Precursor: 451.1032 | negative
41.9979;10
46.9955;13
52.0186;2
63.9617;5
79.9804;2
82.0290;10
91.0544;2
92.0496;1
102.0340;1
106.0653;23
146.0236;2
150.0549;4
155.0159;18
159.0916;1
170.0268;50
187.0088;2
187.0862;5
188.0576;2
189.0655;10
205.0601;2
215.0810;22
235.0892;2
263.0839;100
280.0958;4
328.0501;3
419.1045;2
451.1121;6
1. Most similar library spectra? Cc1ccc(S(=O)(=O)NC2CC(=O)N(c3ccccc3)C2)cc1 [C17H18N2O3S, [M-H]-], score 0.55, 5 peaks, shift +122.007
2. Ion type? [M-H]-
3. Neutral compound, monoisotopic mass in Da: 452.1107
4. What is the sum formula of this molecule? C20H25ClN4O2S2
5. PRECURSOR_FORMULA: C20H24ClN4O2S2-
6. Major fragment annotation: 46.9955 CH3S-; 41.9979 CNO-
7. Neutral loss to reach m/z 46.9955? C19H21ClN4O2S
8. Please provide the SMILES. CCCSc1ncc(Cl)c(C(=O)NC(CCSC)C(=O)Nc2ccc(C)cc2)n1
9. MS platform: Orbitrap ID-X
10. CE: NCE 20/30/60 merged
